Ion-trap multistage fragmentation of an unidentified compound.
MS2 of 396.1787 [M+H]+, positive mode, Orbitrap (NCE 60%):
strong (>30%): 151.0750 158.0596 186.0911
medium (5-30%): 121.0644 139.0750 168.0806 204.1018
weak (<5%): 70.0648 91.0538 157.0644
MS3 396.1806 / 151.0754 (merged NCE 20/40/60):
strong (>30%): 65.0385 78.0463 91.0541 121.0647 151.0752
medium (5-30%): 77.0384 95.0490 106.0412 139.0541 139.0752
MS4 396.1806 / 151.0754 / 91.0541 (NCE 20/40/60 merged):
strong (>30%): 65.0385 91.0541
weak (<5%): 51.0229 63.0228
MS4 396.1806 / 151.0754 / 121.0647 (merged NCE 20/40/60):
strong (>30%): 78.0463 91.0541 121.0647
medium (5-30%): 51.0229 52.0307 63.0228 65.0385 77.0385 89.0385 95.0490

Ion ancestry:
C23H26NO5+, minus C14H15NO3 gives C9H11O2+, minus C2H4O2 gives C7H7+
C23H26NO5+, minus C14H15NO3 gives C9H11O2+, minus CH2O gives C8H9O+
1. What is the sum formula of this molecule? C23H25NO5
2. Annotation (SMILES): c1(OC)ccc(CCC(=O)N2CCCC3(C2)OC(=O)c2ccccc23)c(OC)c1
